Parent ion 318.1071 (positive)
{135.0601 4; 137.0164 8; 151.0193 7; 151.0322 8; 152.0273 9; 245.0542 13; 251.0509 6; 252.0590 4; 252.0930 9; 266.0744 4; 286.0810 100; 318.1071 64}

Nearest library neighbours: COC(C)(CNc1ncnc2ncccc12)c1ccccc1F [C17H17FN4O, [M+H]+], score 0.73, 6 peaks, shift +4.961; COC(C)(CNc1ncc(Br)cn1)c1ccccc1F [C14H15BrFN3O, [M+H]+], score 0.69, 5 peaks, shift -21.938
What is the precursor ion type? [M+H]+
Give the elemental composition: C16H16FN3OS
Precursor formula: C16H17FN3OS+
What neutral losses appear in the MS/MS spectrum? CH4O (methanol) to 286.0810
Please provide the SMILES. COC(C)(CNc1nc2cnccc2s1)c1ccccc1F
Instrument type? Orbitrap ID-X
Collision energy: stepped or merged NCE 20/30/45/60
